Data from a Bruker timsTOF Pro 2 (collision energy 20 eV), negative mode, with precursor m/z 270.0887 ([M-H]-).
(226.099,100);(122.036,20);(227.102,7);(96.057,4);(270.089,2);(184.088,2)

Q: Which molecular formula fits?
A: C14H13N3O3
Q: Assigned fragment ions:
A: 226.099 C13H12N3O-; 122.036 C5H4N3O-; 96.057 C4H6N3-
Q: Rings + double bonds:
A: 10
Q: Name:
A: N-(3-methyl-1H-pyrazol-5-yl)-1-oxo-3,4-dihydro-1H-2-benzopyran-3-carboxamide
Q: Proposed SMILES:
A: Cc1cc(NC(=O)C2Cc3ccccc3C(=O)O2)[nH]n1
